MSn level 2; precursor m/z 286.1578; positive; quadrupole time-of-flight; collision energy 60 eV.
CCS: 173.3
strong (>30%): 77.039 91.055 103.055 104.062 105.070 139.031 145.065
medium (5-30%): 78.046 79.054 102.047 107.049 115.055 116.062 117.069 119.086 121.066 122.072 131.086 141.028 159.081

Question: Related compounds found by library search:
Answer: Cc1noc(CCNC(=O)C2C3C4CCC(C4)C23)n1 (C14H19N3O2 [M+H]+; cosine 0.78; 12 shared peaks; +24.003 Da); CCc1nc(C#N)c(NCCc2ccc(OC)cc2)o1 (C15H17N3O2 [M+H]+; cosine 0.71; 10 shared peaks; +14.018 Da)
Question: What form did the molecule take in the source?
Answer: [M+H]+
Question: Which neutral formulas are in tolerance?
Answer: C15H24ClNO2 (+3.4 ppm), C13H20F5N (-3.7 ppm), C14H24NO3P (+4.0 ppm), C9H19N9S (+7.4 ppm), C16H19N3O2 (+9.8 ppm); 21 CHNOPSFCl formulas within 10 ppm
Question: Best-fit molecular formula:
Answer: C15H24ClNO2
Question: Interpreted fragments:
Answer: 139.031 C8H8Cl+, 104.062 C8H8+, 103.055 C8H7+, 91.055 C7H7+, 77.039 C6H5+
Question: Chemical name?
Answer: 1-(tert-butylamino)-3-(4-chloro-3,5-dimethylphenoxy)propan-2-ol
Question: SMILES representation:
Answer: Cc1cc(OCC(O)CNC(C)(C)C)cc(C)c1Cl
